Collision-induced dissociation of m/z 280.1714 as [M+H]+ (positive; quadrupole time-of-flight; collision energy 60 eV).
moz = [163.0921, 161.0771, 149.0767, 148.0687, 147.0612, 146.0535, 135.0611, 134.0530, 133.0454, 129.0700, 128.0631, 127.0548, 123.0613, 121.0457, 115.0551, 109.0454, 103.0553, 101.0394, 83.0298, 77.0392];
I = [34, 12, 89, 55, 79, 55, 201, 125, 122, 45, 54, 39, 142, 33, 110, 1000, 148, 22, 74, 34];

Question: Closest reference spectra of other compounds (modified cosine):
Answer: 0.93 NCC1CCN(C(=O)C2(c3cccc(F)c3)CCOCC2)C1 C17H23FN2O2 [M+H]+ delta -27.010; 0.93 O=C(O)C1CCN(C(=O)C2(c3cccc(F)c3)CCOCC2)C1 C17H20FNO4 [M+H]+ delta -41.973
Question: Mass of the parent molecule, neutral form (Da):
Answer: 279.1635
Question: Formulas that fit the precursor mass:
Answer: C16H22FNO2 (+2.4 ppm), C8H21N7O4 (-4.9 ppm), C13H26FNO2S (-9.7 ppm); 10 CHNOPSFCl formulas within 10 ppm
Question: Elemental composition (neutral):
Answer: C16H22FNO2
Question: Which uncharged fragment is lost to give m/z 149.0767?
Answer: C6H13NO2
Question: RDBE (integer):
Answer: 6
Question: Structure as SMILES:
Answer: CC(C)(O)C(=O)N1CCCC(c2ccc(F)cc2)CC1
